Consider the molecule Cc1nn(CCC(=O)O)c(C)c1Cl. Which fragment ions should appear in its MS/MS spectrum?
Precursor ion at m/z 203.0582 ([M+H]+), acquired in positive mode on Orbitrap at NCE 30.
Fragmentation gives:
intense, >30%: 55.0176 131.0368. moderate, 5-30%: 73.0281 143.0369 185.0475 203.0581.
